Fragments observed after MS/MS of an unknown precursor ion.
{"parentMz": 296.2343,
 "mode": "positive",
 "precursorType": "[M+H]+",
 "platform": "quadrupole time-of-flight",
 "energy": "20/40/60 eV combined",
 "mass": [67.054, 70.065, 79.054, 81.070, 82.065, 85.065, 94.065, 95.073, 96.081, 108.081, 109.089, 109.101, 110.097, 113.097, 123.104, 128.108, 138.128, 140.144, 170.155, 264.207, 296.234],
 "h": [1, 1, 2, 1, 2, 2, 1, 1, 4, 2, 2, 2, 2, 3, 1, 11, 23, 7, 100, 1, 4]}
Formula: C16H29N3O2
Smiles: CCCC1(COC)CCCN1Cc1nc(CC(C)C)no1
